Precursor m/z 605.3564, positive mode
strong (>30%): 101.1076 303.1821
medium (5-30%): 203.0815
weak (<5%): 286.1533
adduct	[2M+H]+
formula	C16H22N4O2
fragments	303.1821 C16H23N4O2+; 286.1533 C16H20N3O2+; 203.0815 C11H11N2O2+; 101.1076 C5H13N2+
smiles	CC1CNCCN1C(=O)CCCc1ccc2[nH]c(=O)[nH]c2c1
name	5-[4-(2-methylpiperazin-1-yl)-4-oxobutyl]-2,3-dihydro-1H-1,3-benzodiazol-2-one
instrument	Bruker timsTOF Pro 2
collision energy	stepped 20/40/60 eV
ccs	238.8
